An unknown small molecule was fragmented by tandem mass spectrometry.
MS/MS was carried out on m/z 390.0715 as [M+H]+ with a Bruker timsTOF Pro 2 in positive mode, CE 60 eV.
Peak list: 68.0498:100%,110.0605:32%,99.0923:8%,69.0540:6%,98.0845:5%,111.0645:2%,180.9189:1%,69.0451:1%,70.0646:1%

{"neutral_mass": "389.0635", "precursor_ion": "C15H21ClN3O3S2+", "fragments": "110.0605 C6H8NO+; 99.0923 C5H11N2+; 98.0845 C5H10N2+; 68.0498 C4H6N+", "formula": "C15H20ClN3O3S2", "rdbe": "7", "groups": "tertiary amine; sulfonamide; thiophene; aryl chloride", "name": "1-[(5-chlorothiophen-2-yl)sulfonyl]-4-[(3,5-dimethyl-1,2-oxazol-4-yl)methyl]-1,4-diazepane", "smiles": "Cc1noc(C)c1CN1CCCN(S(=O)(=O)c2ccc(Cl)s2)CC1"}
